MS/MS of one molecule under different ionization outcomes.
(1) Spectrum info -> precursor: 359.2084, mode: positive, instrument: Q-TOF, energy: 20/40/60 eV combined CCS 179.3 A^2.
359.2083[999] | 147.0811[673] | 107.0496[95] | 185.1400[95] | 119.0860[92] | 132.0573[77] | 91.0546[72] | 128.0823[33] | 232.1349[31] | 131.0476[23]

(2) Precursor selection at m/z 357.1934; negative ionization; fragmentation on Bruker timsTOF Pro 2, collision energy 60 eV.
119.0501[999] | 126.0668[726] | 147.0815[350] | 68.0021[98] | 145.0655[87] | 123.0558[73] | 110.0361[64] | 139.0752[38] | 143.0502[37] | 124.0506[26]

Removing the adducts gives 358.2011 from 359.2084 as [M+H]+, 358.2007 from 357.1934 as [M-H]-.
FORMULA: C19H26N4O3
FRAGMENTS: from the [M-H]- precursor, 147.0815 C10H11O-, 145.0655 C10H9O-, 126.0668 C5H8N3O-, 119.0501 C8H7O-, 68.0021 C2N2O-
SMILES: CN(C)Cc1nc(C(C)(C)NC(=O)C2CCCc3c(O)cccc32)no1
